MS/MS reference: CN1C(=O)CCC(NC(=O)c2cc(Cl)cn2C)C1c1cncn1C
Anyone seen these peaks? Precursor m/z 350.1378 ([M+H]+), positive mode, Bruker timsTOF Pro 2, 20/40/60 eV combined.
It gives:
Mass | Abundance (%)
:--- | :---
83.061 | 22
114.011 | 12
142.006 | 100
191.129 | 9
192.113 | 8
204.077 | 8
350.139 | 63
